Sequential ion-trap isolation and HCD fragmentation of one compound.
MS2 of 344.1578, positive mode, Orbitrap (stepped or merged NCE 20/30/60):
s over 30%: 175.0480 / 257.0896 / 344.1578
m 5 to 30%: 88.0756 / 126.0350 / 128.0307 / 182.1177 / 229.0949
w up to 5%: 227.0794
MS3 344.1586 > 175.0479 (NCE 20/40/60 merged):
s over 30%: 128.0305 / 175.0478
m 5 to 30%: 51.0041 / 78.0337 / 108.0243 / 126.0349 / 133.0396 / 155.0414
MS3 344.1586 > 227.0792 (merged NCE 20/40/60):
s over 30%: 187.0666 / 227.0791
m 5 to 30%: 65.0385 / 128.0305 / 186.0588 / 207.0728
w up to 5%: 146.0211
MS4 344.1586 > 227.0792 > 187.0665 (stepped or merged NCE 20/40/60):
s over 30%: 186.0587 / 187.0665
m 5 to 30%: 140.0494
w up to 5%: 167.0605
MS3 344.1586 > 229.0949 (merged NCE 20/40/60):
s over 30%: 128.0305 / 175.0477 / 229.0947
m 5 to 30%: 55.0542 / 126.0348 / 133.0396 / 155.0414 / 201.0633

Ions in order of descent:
C16H21F3N3O2+ -(C9H15NO2)-> C7H6F3N2+
C16H21F3N3O2+ -(C5H11NO2)-> C11H10F3N2+ -(F2H2)-> C11H8FN2+
C16H21F3N3O2+ -(C5H9NO2)-> C11H12F3N2+
Adduct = [M+H]+
Formula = C16H20F3N3O2
Name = 4-{1-[3-(trifluoromethyl)pyridin-2-yl]piperidine-4-carbonyl}morpholine
Smiles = n1cccc(C(F)(F)F)c1N1CCC(C(=O)N2CCOCC2)CC1
